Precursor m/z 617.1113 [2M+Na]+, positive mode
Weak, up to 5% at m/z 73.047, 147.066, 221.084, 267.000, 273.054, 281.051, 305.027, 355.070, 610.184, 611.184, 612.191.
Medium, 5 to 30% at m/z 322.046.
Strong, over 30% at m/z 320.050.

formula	C12H15N3O2S2
instrument	Bruker timsTOF Pro 2
collision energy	20/40/60 eV combined
ccs	231.2
